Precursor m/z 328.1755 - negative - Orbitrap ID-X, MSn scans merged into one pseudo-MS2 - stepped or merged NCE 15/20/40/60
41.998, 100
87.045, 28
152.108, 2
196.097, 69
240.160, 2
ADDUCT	[M-H]-
NEUTRAL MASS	329.1838
CANDIDATE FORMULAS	C10H28N5O5P (-0.1 ppm), C17H28FNO2S (+0.9 ppm), C10H28FN7S2 (-1.2 ppm), C16H27NO6 (-3.2 ppm); 14 CHNOPSFCl formulas within 5 ppm
FORMULA	C16H27NO6
FRAGMENTS	196.097 C10H14NO3-; 87.045 C4H7O2-; 41.998 CNO-
DIAGNOSTIC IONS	41.998 = cyanate
RDBE	4
NAME	Gabapentin enacarbil
SMILES	CC(OC(=O)NCC1(CC(=O)O)CCCCC1)OC(=O)C(C)C
